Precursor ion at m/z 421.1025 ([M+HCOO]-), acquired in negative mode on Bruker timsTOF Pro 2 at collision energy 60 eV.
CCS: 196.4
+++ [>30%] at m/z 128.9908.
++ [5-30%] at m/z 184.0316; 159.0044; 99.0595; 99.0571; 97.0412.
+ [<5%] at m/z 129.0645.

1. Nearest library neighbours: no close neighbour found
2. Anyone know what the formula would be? C16H22ClFN2O3S
3. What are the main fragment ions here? 128.9908 C6H3ClF-; 99.0571 C4H7N2O-; 97.0412 C4H5N2O-
4. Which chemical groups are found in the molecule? alcohol; urea; thioether; benzene ring; aryl fluoride; aryl chloride
5. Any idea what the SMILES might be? CSCC(CCO)NC(=O)NC1CCOC1c1ccc(Cl)c(F)c1
6. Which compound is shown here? rac-1-[(2R,3S)-2-(4-chloro-3-fluorophenyl)oxolan-3-yl]-3-[4-hydroxy-1-(methylsulfanyl)butan-2-yl]urea
